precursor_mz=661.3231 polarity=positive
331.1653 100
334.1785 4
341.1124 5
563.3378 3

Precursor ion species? [2M+H]+. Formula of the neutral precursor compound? C18H22N2O4. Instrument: Bruker timsTOF Pro 2. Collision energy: 20 eV. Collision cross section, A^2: 239.1.
